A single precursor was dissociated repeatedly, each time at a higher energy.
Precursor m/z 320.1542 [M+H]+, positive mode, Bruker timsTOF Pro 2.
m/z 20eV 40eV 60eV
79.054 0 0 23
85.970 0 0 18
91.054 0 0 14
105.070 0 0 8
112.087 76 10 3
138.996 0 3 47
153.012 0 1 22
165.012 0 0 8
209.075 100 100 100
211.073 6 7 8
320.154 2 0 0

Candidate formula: C15H21N5OS. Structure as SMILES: O=C(NCCn1cccn1)Nc1nc2c(s1)CCCCCC2. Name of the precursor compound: 1-{4H,5H,6H,7H,8H,9H-cycloocta[d][1,3]thiazol-2-yl}-3-[2-(1H-pyrazol-1-yl)ethyl]urea.
